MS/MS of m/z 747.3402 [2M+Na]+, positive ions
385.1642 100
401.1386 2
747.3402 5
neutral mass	362.1743
formula	C21H22N4O2
precursor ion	C42H44N8NaO4+
fragments	385.1642 C21H22N4NaO2+
instrument	Bruker timsTOF Pro 2
collision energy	20 eV
ccs	261.3
